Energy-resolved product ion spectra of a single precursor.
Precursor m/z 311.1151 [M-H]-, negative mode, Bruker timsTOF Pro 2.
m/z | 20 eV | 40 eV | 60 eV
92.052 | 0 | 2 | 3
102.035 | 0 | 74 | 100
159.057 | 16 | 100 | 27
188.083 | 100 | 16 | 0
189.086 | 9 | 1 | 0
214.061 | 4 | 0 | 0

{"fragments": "188.083 C10H10N3O-, 159.057 C9H7N2O-", "formula": "C16H16N4O3", "smiles": "c1coc(CNC(=O)NCc2nc3ccccc3c(=O)n2C)c1"}
